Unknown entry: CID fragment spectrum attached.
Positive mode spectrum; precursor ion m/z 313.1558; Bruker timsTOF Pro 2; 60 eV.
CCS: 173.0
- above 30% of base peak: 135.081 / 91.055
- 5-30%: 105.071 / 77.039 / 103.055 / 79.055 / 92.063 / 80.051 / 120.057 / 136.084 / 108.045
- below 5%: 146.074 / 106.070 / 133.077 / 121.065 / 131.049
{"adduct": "[M+H]+", "precursor_ion": "C18H21N2O3+", "fragments": "135.081 C9H11O+, 105.071 C8H9+, 103.055 C8H7+, 91.055 C7H7+, 77.039 C6H5+", "diagnostic_ions": "91.055 = benzyl/tropylium, 77.039 = phenyl", "formula": "C18H20N2O3", "smiles": "c12ccc(OC)cc1CCCN(C(C(=O)O)c1cccnc1)C2"}
